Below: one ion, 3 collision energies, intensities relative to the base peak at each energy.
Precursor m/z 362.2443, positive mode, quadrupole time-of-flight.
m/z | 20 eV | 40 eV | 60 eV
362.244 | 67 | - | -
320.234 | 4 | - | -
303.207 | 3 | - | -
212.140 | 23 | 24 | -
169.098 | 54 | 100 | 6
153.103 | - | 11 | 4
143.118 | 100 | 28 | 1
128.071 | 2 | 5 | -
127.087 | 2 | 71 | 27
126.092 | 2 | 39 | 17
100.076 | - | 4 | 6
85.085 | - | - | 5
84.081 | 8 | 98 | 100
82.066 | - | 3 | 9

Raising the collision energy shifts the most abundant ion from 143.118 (C7H15N2O+) to 84.081 (C5H10N+).
Question: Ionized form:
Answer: [M+H]+
Question: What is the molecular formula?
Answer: C20H31N3O3
Question: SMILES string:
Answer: CC(=O)NC1CCCN(C(=O)NCCOc2cccc(C(C)(C)C)c2)C1
